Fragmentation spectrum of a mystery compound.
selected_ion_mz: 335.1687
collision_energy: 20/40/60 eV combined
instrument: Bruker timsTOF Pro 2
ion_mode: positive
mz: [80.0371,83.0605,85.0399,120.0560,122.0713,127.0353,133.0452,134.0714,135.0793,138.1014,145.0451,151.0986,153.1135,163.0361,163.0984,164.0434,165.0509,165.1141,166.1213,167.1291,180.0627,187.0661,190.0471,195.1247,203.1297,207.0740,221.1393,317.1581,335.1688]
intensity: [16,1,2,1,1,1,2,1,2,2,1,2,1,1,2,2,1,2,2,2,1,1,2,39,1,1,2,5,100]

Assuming [M+H]+, what neutral mass results? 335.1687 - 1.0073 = 334.1614 Da.
Mass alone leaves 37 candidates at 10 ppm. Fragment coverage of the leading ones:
C12H18N10O2 0.0 ppm, 97%
C17H20F2N4O +2.7 ppm, 100%
C13H27N4O2PS +6.6 ppm, 99%
Result: C17H20F2N4O explains the most MS/MS signal at +2.7 ppm, RDBE 9.
Going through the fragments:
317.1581 C17H19F2N4+, loss of water (H2O)
195.1247 C9H15N4O+, loss of C8H6F2
Substructure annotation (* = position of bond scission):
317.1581 *C1CC(c2cc(F)ccc2F)N(c2nnc(CC)c(CC)n2)C1
195.1247 *C(O)CN(*)c1nnc(CC)c(CC)n1
The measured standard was 1-(5,6-diethyl-1,2,4-triazin-3-yl)-5-(2,5-difluorophenyl)pyrrolidin-3-ol (C17H20F2N4O), SMILES CCc1nnc(N2CC(O)CC2c2cc(F)ccc2F)nc1CC.
